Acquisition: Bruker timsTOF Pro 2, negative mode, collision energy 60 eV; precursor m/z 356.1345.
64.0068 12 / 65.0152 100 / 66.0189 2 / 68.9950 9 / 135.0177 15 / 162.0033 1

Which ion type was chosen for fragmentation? [M-H]-. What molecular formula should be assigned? C15H18F3N5O2. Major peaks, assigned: 135.0177 C4H2F3N2-, 68.9950 CF3-, 64.0068 C3N2-. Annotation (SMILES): Cn1nccc1C1OCCCC1CNC(=O)c1cc(C(F)(F)F)n[nH]1.
